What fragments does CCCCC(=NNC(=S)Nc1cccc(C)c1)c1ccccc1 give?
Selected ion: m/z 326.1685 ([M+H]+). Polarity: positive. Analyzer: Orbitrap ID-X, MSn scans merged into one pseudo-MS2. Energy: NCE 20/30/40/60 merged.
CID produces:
219.095:100[C12H15N2S+] 104.049:88[C7H6N+] 119.073:55[C8H9N+] 160.112:49[C11H14N+] 162.128:43[C11H16N+] 326.169:37[C19H24N3S+] 108.081:34[C7H10N+] 77.038:33[C6H5+]
